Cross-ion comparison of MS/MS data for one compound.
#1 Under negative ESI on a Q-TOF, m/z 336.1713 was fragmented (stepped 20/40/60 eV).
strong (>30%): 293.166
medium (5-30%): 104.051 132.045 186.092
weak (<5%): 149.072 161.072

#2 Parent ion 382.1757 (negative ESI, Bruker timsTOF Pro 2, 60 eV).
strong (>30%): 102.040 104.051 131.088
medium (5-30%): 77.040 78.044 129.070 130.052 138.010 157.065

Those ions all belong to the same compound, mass 337.1786 from 336.1713 as [M-H]-; 337.1775 from 382.1757 as [M+HCOO]-.
formula	C20H23N3O2
fragments	from the [M+HCOO]- precursor, 157.065 C11H9O-; 131.088 C10H11-; 129.070 C10H9-; 104.051 C7H6N-; 77.040 C6H5-
smiles	Cc1ccccc1C1(CNC(=O)NC(C(N)=O)c2ccccc2)CC1
name	2-[({[1-(2-methylphenyl)cyclopropyl]methyl}carbamoyl)amino]-2-phenylacetamide
